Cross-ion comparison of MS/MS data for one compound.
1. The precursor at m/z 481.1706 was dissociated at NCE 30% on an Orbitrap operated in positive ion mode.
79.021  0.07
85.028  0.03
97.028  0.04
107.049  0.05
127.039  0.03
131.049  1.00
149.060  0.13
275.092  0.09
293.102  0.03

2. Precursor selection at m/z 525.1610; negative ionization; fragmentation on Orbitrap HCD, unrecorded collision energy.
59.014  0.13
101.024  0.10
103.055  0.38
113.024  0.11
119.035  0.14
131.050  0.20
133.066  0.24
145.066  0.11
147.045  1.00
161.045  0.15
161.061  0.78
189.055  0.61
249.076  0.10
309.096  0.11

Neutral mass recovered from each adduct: 480.1633 from 481.1706 as [M+H]+; 480.1628 from 525.1610 as [M+HCOO]-.
Predicted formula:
C23H28O11
Formula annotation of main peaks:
from the [M+HCOO]- precursor, 189.055 C11H9O3-; 161.061 C10H9O2-; 147.045 C9H7O2-; 133.066 C9H9O-; 103.055 C8H7-
Is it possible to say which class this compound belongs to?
Lipids and lipid-like molecules > Fatty Acyls > Fatty acyl glycosides
Give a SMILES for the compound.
COC(=O)C1=CC(O)C(O)C(OC2OC(COC(=O)C=Cc3ccccc3)C(O)C(O)C2O)C1
